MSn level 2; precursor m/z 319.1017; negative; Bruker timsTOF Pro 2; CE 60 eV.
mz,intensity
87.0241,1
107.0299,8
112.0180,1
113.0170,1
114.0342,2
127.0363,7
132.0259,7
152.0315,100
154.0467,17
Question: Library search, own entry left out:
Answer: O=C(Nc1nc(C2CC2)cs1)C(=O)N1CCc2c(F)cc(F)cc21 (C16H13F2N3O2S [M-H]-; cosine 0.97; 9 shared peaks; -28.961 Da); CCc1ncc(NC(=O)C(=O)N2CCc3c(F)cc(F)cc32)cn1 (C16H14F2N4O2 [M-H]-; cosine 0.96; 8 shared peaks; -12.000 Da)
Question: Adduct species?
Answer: [M-H]-
Question: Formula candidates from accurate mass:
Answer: C12H23F3O2S2 (-0.6 ppm), C15H14F2N4O2 (+1.5 ppm), C8H22FN4O4PS (+2.0 ppm), C13H20O9 (-5.5 ppm), C10H17FN6O3S (+7.2 ppm); 64 CHNOPSFCl formulas within 10 ppm
Question: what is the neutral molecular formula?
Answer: C15H14F2N4O2
Question: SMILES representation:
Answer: C1Cc2c(F)cc(F)cc2N1C(=O)C(=O)Nc1cc(C)n(C)n1
